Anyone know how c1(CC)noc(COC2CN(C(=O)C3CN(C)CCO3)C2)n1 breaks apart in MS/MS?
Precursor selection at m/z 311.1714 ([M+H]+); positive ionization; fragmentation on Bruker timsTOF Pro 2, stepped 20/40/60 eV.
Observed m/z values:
[70.066,12 / 72.082,6 / 100.076,100 / 145.098,2 / 228.135,5 / 256.130,4 / 311.172,55]
CCS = 174.7
